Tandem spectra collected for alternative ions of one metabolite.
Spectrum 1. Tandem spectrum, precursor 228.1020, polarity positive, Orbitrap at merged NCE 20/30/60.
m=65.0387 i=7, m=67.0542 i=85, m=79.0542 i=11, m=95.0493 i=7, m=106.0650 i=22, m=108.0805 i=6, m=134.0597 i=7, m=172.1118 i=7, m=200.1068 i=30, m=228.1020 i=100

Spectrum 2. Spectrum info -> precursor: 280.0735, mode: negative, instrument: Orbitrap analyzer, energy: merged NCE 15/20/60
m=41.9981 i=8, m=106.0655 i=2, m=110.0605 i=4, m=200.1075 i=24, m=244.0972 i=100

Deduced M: 245.1053 from 228.1020 as [M+H-H2O]+, 245.1041 from 280.0735 as [M+Cl]-.
{"formula": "C14H15NO3", "fragments": "from the [M+Cl]- precursor, 244.0972 C14H14NO3-, 200.1075 C13H14NO-, 110.0605 C6H8NO-, 41.9981 CNO-", "smiles": "Cc1ccc(NC(=O)C2CC=CC2)cc1C(=O)O"}
